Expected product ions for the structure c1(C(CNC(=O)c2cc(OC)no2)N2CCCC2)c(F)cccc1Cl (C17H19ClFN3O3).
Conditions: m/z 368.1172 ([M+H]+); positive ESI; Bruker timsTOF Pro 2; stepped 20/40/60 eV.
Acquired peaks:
strong [over 30%]:
126.0189 [C5H4NO3+] / 297.0441 [C13H11ClFN2O3+] / 368.1177 [C17H20ClFN3O3+]
medium [5 to 30%]:
72.0814 [C4H10N+]
weak [up to 5%]:
83.0007 / 254.0380
Ion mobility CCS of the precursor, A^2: 182.1
